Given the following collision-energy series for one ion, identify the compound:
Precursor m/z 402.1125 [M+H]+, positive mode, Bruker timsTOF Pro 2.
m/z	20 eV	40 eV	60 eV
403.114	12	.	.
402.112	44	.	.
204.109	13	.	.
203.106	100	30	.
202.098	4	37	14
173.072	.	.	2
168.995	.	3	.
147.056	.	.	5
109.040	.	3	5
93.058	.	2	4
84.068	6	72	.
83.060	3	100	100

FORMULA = C19H19N3O5S
SMILES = COC(=O)c1cccc(S(=O)(=O)Nc2c(C)n(C)n(-c3ccccc3)c2=O)c1
NAME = methyl 3-[(1,5-dimethyl-3-oxo-2-phenyl-2,3-dihydro-1H-pyrazol-4-yl)sulfamoyl]benzoate
